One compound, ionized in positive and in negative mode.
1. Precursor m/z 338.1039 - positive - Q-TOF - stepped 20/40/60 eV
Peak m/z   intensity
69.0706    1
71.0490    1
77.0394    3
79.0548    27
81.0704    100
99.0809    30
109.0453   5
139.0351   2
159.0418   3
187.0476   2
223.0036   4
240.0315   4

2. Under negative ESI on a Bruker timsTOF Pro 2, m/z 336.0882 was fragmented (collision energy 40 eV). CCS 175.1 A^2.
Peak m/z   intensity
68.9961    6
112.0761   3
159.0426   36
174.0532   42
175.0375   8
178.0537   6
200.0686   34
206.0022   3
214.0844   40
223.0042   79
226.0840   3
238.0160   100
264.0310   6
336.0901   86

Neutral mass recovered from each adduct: 337.0966 from 338.1039 as [M+H]+; 337.0955 from 336.0882 as [M-H]-.
What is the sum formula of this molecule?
C14H18F3NO3S
Which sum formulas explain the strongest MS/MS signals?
from the [M-H]- precursor, 238.0160 C8H7F3NO2S-, 223.0042 C8H6F3O2S-, 178.0537 C6H12NO3S-, 159.0426 C8H6F3-, 68.9961 CF3-
Structure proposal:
O=S(=O)(NC1CCCOCC1)c1ccc(CC(F)(F)F)cc1
